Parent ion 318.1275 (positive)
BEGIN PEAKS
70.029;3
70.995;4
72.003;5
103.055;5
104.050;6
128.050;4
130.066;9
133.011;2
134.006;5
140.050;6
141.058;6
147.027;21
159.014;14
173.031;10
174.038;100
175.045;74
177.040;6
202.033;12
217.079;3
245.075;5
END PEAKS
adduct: [M+H]+
formula: C16H19N3O2S
fragments: 245.075 C13H13N2OS+, 202.033 C11H8NOS+, 175.045 C10H9NS+, 174.038 C10H8NS+, 159.014 C9H5NS+, 130.066 C9H8N+, 128.050 C9H6N+, 104.050 C7H6N+
rdbe: 9
smiles: c1(C(=O)NC(C)C(=O)NCC)ccc(-c2nc(C)cs2)cc1
instrument: Bruker timsTOF Pro 2
collision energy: 60 eV
ccs: 187.4
